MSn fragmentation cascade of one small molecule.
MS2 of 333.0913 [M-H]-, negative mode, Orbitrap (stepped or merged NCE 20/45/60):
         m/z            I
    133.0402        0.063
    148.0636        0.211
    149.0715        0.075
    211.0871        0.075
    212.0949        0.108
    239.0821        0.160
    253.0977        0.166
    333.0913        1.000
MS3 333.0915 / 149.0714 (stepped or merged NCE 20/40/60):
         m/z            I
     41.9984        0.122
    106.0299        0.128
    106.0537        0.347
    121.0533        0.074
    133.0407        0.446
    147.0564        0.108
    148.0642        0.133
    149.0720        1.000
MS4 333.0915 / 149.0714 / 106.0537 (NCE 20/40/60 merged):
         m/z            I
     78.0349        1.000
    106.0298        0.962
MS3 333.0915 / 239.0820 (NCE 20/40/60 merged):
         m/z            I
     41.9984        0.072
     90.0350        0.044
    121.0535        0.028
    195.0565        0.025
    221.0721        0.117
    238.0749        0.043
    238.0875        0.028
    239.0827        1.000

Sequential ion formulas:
C16H17N2O4S-, minus C8H8O3S gives C8H9N2O-, minus C2H3O gives C6H6N2-
{"formula": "C16H18N2O4S", "smiles": "COc1ccc(C)cc1S(=O)(=O)Nc1ccc(NC(C)=O)cc1"}
